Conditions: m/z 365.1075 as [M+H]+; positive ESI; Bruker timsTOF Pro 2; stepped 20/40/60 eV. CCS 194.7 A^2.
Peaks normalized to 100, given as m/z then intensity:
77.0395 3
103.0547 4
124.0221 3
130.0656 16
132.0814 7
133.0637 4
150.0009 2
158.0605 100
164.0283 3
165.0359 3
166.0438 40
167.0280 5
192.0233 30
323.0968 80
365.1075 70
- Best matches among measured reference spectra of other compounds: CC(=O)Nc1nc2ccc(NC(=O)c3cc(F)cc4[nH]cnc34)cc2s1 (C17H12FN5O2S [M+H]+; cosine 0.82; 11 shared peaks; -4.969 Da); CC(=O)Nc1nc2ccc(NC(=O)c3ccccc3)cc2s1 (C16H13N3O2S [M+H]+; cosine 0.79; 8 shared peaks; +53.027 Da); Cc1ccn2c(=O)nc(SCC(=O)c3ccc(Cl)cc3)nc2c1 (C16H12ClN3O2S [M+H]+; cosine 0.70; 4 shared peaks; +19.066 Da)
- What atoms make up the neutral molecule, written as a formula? C19H16N4O2S
- Resolved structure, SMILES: CC(=O)Nc1nc2ccc(NC(=O)c3cn(C)c4ccccc34)cc2s1
- Compound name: N-(2-acetamido-1,3-benzothiazol-6-yl)-1-methyl-1H-indole-3-carboxamide
